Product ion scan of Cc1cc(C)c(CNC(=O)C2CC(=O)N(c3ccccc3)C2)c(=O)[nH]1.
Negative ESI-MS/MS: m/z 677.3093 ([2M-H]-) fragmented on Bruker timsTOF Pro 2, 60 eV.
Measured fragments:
strong (>30%): 98.025 [C4H4NO2-] 203.081 [C11H11N2O2-]
medium (5-30%): 203.088
Collision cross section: 247.6
